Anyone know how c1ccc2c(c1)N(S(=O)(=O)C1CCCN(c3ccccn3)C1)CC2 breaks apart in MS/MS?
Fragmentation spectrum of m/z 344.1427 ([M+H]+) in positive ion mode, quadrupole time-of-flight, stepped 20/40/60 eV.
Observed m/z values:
s over 30%: 133.0765 [C8H9N2+] 161.1079 [C10H13N2+] 225.0697 344.1434 [C18H22N3O2S+]
m 5 to 30%: 107.0608 [C6H7N2+] 119.0609 [C7H7N2+] 119.0733 [C8H9N+] 147.0922 [C9H11N2+]
CCS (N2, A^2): 174.4
